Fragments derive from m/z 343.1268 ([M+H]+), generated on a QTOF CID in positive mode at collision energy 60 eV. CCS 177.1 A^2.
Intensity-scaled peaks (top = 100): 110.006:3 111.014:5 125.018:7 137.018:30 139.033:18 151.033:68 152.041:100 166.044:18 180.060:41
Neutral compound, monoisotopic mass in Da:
342.1184
Assign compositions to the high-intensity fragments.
180.060 C8H10N3S+, 152.041 C7H8N2S+, 151.033 C7H7N2S+
What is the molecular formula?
C14H22N4O2S2
Structural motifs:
sulfonamide, piperidine, imidazole, thiazole
Report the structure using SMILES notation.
Cc1nc2sccn2c1CN(C)S(=O)(=O)N1CCCC(C)C1
Molecule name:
N,3-dimethyl-N-({6-methylimidazo[2,1-b][1,3]thiazol-5-yl}methyl)piperidine-1-sulfonamide
